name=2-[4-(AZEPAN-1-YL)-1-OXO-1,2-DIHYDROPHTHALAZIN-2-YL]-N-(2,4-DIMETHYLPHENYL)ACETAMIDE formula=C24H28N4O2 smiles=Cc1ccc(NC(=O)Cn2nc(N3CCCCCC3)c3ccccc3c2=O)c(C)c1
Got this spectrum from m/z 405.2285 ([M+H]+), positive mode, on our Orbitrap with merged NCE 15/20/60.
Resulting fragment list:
55.054	53	C4H7+
130.029	49	C8H4NO+
147.055	58	C8H7N2O+
159.055	37	C9H7N2O+
229.134	892
256.144	267	C15H18N3O+
284.139	999	C16H18N3O2+
405.229	32	C24H29N4O2+
